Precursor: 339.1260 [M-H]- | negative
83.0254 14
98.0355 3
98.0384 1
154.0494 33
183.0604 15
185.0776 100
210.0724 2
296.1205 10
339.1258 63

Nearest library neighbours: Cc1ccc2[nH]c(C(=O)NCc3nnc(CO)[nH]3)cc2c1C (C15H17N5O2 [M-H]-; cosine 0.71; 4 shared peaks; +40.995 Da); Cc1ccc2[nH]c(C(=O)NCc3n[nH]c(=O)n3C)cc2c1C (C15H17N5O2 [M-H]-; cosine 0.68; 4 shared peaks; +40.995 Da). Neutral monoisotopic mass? 340.1336. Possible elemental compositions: C18H17FN4O2 (-0.8 ppm), C17H24O5S (-3.4 ppm), C7H20ClF3N8O2 (-5.0 ppm), C10H18F2N6O5 (+7.7 ppm); 58 CHNOPSFCl formulas within 10 ppm. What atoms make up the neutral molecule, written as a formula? C18H17FN4O2. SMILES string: Fc1cccc(C(NC(=O)NCc2noc(C)n2)c2ccccc2)c1. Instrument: Bruker timsTOF Pro 2. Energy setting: stepped 20/40/60 eV. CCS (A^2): 184.0.
